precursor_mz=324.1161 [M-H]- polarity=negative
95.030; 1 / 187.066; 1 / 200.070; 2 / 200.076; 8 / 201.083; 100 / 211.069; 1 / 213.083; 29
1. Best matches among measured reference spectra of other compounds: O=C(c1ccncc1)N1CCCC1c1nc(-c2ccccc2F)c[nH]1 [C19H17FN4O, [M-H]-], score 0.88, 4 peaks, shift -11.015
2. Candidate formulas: C11H21F5NO2P (+1.1 ppm), C18H16FN3O2 (+2.2 ppm), C11H24N3O4PS (+2.7 ppm), C16H21FNO3P (-2.9 ppm); 46 CHNOPSFCl formulas within 10 ppm
3. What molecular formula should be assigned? C18H16FN3O2
4. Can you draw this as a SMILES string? O=C(c1ccco1)N1CCCC1c1nc(-c2ccccc2F)c[nH]1
5. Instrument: Bruker timsTOF Pro 2
6. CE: 40 eV
7. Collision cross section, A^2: 177.5
